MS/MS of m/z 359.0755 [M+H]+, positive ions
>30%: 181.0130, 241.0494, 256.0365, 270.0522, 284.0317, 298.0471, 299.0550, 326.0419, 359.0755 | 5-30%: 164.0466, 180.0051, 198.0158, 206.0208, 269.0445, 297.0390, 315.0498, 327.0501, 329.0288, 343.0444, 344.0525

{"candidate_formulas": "C18H14O8 (-1.8 ppm), C15H20ClN2O2PS (+3.0 ppm), C14H13ClF6N2 (+3.0 ppm); 72 CHNOPSFCl formulas within 5 ppm", "formula": "C18H14O8", "rdbe": "12", "class": "Phenylpropanoids and polyketides / Isoflavonoids", "np_class": "Shikimates and Phenylpropanoids / Isoflavonoids", "smiles": "c1(OC)c(O)cc(-c2coc3cc4c(c(O)c3c2=O)OCO4)cc1OC", "name": "Dichotomitin", "main_genus": "Iris", "instrument": "Orbitrap ID-X", "collision_energy": "NCE 45"}
